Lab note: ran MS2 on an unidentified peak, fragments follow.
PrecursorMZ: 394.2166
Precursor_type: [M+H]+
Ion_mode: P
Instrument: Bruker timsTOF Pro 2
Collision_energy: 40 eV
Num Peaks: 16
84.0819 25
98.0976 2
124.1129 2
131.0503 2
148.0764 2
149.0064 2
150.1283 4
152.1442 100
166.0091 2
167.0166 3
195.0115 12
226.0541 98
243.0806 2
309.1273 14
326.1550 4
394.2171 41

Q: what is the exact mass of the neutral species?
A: 393.2086
Q: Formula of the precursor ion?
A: C20H32N3O3S+
Q: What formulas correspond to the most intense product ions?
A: 326.1550 C15H24N3O3S+; 309.1273 C15H21N2O3S+; 226.0541 C10H12NO3S+; 195.0115 C9H7O3S+; 152.1442 C10H18N+; 150.1283 C10H16N+; 84.0819 C5H10N+
Q: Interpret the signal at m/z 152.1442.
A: C10H18N+
Q: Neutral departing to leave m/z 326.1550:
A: C5H8
Q: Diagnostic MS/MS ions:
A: 84.0819 = tetrahydropyridinium (piperidine type)
Q: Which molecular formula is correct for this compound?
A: C20H31N3O3S
Q: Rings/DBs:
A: 7
Q: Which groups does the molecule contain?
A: amide, tertiary amine, sulfonamide, benzene ring, piperidine
Q: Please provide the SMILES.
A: CNS(=O)(=O)c1cc(C(=O)NC2CCN(C3CCCC3)CC2)cc(C)c1C
